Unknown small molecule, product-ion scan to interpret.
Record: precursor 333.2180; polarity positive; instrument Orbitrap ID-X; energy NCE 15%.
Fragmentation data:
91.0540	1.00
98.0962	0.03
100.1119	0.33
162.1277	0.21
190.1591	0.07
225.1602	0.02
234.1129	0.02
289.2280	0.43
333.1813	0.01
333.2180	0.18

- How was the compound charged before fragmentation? [M+H]+
- What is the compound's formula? C19H28N2O3
- Molecular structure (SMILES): CC(C)C(NC(=O)OCc1ccccc1)C(=O)NC1CCCCC1
